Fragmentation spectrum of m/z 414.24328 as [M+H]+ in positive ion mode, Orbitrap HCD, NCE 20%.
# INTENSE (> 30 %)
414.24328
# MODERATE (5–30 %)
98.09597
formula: C28H31NO2
fragments: 98.09597 C6H12N+
class: Benzenoids > Naphthalenes > Phenylnaphthalenes
smiles: Oc1ccc2c(c1)CCC(c1ccccc1)C2c1ccc(OCCN2CCCC2)cc1
name: Lasofoxifene
